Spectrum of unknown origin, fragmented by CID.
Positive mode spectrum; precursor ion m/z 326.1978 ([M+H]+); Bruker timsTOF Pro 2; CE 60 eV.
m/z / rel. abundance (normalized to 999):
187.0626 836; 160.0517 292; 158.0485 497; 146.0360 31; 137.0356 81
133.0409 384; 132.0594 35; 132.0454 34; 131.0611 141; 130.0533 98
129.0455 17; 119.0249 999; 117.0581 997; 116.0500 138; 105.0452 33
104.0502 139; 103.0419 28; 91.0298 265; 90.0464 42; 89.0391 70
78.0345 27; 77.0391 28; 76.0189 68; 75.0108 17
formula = C18H23N5O
smiles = CC(C)C1N(C(=O)Nc2ccc(-n3cccn3)nc2)CC12CCC2
